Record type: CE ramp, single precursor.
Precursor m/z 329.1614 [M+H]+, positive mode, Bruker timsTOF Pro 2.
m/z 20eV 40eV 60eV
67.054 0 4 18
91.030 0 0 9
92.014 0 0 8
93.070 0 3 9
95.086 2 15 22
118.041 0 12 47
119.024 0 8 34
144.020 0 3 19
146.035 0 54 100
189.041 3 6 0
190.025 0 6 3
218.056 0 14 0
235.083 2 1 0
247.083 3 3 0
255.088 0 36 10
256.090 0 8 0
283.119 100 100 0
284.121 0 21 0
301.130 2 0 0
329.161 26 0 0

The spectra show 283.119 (C15H15N4O2+) as the strongest signal at low energy, with 146.035 (C7H4N3O+) taking its place at high energy.
1. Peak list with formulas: 283.119 C15H15N4O2+; 255.088 C13H11N4O2+; 218.056 C10H8N3O3+; 146.035 C7H4N3O+; 144.020 C7H2N3O+; 118.041 C6H4N3+; 95.086 C7H11+; 67.054 C5H7+
2. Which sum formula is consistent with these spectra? C17H20N4O3
3. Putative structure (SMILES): CCOC(=O)c1cnn2c(C(=O)N3CCC4(CCC4)C3)ccnc12
